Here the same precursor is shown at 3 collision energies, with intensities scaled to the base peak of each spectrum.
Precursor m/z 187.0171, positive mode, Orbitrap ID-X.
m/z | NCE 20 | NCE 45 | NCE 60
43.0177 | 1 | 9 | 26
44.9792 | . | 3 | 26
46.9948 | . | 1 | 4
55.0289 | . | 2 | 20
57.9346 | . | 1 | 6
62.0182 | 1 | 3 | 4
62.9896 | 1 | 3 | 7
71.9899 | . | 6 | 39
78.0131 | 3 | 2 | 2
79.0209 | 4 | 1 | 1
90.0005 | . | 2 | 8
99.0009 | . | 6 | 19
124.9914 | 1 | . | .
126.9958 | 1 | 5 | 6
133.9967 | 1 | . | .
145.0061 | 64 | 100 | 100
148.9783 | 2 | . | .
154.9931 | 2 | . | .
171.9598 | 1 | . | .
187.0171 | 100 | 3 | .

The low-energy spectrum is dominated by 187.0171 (C6H7N2O3S+), the high-energy spectrum by 145.0061 (C4H5N2O2S+).
Adduct: [M+H]+
Formula: C6H6N2O3S
Smiles: CC(=O)Nc1nc(C(=O)O)cs1
